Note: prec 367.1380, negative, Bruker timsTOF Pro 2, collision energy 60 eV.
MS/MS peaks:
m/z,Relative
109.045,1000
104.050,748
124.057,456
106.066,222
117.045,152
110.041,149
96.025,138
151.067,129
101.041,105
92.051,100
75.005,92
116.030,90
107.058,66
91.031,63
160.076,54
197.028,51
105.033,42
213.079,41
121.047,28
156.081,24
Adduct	[M-H]-
Formula	C17H19F3N4O2
Smiles	O=C(O)c1nnn(C2CCN(CCc3cccc(F)c3)CC2)c1C(F)F
